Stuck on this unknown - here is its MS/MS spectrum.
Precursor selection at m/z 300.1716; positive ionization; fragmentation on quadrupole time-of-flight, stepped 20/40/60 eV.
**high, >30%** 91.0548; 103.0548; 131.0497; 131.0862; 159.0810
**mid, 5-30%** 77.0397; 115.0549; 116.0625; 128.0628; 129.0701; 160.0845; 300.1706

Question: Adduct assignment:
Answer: [M+H]+
Question: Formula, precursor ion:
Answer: C17H22N3O2+
Question: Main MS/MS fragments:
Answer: 159.0810 C11H11O+; 131.0862 C10H11+; 131.0497 C9H7O+; 103.0548 C8H7+; 91.0548 C7H7+
Question: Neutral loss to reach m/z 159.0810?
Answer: C6H11N3O
Question: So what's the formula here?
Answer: C17H21N3O2
Question: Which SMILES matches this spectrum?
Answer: O=C(c1ccccc1C1CCC1)N1CCN2C(=O)NCC2C1
